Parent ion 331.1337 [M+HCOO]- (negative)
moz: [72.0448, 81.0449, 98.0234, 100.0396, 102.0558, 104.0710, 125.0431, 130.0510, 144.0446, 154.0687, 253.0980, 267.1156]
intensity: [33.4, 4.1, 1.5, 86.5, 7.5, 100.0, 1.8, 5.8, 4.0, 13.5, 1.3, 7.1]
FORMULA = C13H22N2O3S
SMILES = CC(CNC(=O)NC(C)(CO)CO)Cc1cccs1
INSTRUMENT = Bruker timsTOF Pro 2
COLLISION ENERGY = 40 eV
CCS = 179.0
